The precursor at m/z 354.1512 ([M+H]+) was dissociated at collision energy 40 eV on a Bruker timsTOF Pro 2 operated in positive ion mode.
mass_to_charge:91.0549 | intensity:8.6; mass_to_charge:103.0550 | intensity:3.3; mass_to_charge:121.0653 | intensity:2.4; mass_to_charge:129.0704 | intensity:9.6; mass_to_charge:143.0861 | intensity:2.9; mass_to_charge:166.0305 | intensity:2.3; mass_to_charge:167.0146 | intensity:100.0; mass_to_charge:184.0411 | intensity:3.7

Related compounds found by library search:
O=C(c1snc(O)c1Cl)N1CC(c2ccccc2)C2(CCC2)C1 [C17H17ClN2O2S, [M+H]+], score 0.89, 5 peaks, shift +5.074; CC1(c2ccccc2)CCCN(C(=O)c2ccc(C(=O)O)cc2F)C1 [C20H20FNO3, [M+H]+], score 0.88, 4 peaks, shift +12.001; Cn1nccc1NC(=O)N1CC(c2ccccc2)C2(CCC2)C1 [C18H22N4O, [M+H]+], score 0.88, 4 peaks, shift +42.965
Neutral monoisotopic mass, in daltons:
353.1427
Formula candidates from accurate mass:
C13H19N7O5 (-2.4 ppm), C21H20FNO3 (+3.4 ppm), C19H17F2N5 (-3.6 ppm), C18H25Cl2N3 (+3.9 ppm), C16H21ClFN5O (+5.8 ppm); 59 CHNOPSFCl formulas within 10 ppm
Proposed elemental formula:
C21H20FNO3
Exercise: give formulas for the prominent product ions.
184.0411 C8H7FNO3+; 167.0146 C8H4FO3+; 129.0704 C10H9+
SMILES:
O=C(O)c1ccc(C(=O)N2CC(c3ccccc3)C3CCCC32)c(F)c1
Any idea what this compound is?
3-fluoro-4-{3-phenyl-octahydrocyclopenta[b]pyrrole-1-carbonyl}benzoic acid
